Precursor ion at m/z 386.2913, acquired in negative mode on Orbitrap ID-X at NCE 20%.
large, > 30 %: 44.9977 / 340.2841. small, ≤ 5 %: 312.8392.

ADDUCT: [M+HCOO]-
PRECURSOR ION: C21H40NO5-
NEUTRAL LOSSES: CH2O2 (formic acid from the adduct) to 340.2841
FORMULA: C20H39NO3
CLASS: Ceramides
GROUPS: amide; alcohol; long alkyl chain
NAME: N-acetylsphingosine
SMILES: CCCCCCCCCCCCCC=CC(O)C(CO)NC(C)=O
